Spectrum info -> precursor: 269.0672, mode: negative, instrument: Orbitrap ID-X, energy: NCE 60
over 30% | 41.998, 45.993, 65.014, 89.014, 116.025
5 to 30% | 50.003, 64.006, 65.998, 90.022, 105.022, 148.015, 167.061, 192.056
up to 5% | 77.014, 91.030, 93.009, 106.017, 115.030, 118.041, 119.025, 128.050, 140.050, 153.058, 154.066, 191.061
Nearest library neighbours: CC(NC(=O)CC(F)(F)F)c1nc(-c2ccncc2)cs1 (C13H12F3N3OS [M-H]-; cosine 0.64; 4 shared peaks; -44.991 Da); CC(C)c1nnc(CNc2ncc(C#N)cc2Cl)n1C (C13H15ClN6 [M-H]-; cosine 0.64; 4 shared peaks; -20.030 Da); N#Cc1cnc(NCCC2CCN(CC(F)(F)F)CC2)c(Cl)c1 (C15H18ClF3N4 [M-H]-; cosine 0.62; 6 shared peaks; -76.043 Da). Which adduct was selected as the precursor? [M-H]-. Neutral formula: C13H10N4O3. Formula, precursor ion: C13H9N4O3-. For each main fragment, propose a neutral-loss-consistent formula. 148.015 C6H2N3O2-; 116.025 C6H2N3-; 90.022 C5H2N2-; 89.014 C5HN2-; 45.993 NO2-. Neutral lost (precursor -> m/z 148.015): C7H7NO. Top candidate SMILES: O=[N+]([O-])c1ccc(NCc2ccccc2)c2nonc12.
